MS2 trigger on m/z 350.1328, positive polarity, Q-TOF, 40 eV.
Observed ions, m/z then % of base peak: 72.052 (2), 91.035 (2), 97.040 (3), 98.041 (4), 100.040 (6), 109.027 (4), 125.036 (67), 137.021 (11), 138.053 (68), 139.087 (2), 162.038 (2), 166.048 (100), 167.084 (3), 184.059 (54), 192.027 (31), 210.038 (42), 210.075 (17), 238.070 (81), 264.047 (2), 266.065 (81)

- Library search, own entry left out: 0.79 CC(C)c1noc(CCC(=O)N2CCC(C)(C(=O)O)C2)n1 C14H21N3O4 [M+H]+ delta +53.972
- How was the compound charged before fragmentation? [M+H]+
- Deduce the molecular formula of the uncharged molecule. C14H18F3N3O4
- Main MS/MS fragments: 238.070 C9H11F3NO3+; 210.038 C7H7F3NO3+; 192.027 C7H5F3NO2+; 166.048 C6H7F3NO+; 138.053 C5H7F3N+
- Enter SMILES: CC(C)c1noc(CCC(=O)N2CC(C(=O)O)C(C(F)(F)F)C2)n1
- Known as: (3S,4S)-1-{3-[3-(propan-2-yl)-1,2,4-oxadiazol-5-yl]propanoyl}-4-(trifluoromethyl)pyrrolidine-3-carboxylic acid
